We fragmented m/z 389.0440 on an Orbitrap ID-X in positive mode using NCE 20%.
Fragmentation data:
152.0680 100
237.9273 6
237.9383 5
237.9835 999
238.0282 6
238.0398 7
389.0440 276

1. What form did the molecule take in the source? [M+H]+
2. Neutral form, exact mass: 388.0372
3. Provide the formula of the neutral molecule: C15H12ClF3N4OS
4. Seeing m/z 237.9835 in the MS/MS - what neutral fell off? C6H8F3N
5. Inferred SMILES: O=C(Nc1cnc(-c2ccc(Cl)s2)nc1)N1CC2CC2(C(F)(F)F)C1
